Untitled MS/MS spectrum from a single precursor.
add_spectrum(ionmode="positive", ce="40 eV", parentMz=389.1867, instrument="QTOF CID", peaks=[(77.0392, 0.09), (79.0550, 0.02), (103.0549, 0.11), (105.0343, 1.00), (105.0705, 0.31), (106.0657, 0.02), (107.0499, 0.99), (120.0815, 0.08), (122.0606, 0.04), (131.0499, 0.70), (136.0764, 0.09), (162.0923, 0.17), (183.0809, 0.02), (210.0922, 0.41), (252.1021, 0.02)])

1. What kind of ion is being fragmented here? [M+H]+
2. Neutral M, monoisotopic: 388.1787
3. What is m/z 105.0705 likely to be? C8H9+
4. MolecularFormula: C24H24N2O3
5. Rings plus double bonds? 14
6. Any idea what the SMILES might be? CN(Cc1ccc(O)cc1)C(=O)CC(NC(=O)c1ccccc1)c1ccccc1
7. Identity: N-[(4-hydroxyphenyl)methyl]-N-methyl-3-phenyl-3-(phenylformamido)propanamide
